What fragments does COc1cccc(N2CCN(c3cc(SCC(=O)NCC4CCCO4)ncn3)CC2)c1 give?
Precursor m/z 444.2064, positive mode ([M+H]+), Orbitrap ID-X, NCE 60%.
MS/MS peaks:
```
	315.1275: 100
	343.1224: 96
	166.0428: 76
	153.0110: 25
	194.0378: 19
	162.0908: 14
	150.0908: 12
	242.1285: 10
	125.0163: 10
	174.0909: 9
	192.0583: 9
	148.0745: 8
	316.1113: 7
	139.0313: 7
	177.1021: 6
	134.0591: 6
	176.1067: 5
	153.0474: 5
	315.1693: 5
```
